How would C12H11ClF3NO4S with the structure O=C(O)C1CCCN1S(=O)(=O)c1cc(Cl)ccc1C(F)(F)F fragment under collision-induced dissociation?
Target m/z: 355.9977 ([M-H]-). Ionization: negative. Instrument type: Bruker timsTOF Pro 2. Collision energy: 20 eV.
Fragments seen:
242.950 100 [C7H3ClF3O2S-]; 178.988 93 [C7H3ClF3-]; 194.984 35; 355.998 24 [C12H10ClF3NO4S-]
